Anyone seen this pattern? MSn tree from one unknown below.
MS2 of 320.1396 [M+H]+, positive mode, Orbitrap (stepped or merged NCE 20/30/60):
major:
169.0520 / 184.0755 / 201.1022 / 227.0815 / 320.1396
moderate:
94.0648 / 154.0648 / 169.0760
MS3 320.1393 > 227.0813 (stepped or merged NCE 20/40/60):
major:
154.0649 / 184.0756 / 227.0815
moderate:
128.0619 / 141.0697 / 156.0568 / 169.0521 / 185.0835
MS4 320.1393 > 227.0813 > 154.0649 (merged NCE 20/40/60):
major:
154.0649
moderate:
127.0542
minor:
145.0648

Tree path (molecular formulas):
C19H18N3O2+ -(C6H7N)-> C13H11N2O2+ -(C2H3NO2)-> C11H8N+
FORMULA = C19H17N3O2
SMILES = COc1ccc2ccccc2c1C=NNC(=O)Nc1ccccc1
NAME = 2-methoxy-1-naphthaldehyde N-phenylsemicarbazone
